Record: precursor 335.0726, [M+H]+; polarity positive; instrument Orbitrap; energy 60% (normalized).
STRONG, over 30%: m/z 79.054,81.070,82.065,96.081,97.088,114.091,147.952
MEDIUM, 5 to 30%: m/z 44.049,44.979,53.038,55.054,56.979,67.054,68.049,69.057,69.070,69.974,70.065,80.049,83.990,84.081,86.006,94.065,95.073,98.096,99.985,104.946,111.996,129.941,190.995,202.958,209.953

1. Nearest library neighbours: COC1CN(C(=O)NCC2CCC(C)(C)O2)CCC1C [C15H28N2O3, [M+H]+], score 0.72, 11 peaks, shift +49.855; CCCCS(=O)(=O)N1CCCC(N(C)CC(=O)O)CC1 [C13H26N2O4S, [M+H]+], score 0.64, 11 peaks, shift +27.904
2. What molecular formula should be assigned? C12H18N2O5S2
3. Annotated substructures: carboxylic acid, sulfonamide, piperidine
4. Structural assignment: CCOCC1CCCN(S(=O)(=O)c2csnc2C(=O)O)C1
